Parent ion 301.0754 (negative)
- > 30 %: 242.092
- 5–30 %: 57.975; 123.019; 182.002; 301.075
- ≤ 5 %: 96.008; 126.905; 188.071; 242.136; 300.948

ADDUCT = [M-H]-
NEUTRAL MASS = 302.0837
FORMULA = C14H14N4O2S
RDBE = 10
SMILES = Cc1ccc(N2CC(C(=O)Nc3nncs3)CC2=O)cc1
INSTRUMENT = Orbitrap ID-X
COLLISION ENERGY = NCE 30%
